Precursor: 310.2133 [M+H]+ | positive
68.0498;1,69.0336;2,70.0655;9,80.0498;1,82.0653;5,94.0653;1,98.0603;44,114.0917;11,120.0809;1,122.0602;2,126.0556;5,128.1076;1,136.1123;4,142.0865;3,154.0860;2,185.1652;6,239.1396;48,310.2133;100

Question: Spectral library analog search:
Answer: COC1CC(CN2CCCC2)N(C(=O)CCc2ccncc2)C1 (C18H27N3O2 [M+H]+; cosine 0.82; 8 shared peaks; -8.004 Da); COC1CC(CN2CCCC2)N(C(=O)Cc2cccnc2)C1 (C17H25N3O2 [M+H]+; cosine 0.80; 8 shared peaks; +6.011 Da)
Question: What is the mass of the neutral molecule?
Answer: 309.2052
Question: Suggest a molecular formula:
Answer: C16H27N3O3
Question: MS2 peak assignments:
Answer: 239.1396 C12H19N2O3+, 185.1652 C10H21N2O+, 136.1123 C9H14N+, 126.0556 C6H8NO2+, 114.0917 C6H12NO+, 98.0603 C5H8NO+, 82.0653 C5H8N+, 70.0655 C4H8N+
Question: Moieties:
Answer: amide, lactam, methoxy, tertiary amine, pyrrolidine
Question: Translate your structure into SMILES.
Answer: COC1CC(CN2CCCC2)N(C(=O)CN2CCCC2=O)C1
Question: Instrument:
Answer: Bruker timsTOF Pro 2
Question: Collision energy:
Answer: stepped 20/40/60 eV
Question: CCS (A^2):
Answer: 167.5
